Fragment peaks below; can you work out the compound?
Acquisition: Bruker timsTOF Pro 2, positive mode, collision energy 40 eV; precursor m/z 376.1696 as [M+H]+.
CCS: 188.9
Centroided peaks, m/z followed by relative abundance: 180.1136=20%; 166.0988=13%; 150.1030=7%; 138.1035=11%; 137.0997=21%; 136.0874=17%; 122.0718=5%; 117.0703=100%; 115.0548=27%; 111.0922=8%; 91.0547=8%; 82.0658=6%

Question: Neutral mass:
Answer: 375.1617
Question: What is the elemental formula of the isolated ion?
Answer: C19H26N3O3S+
Question: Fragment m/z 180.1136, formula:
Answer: C9H14N3O+
Question: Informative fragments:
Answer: 91.0547 = benzyl/tropylium
Question: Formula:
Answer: C19H25N3O3S
Question: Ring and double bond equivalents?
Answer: 9
Question: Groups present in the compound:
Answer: sulfonamide, benzene ring, morpholine, pyrazole
Question: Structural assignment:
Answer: Cc1nn(C)c(C)c1C1COCCN1S(=O)(=O)C1CC1c1ccccc1
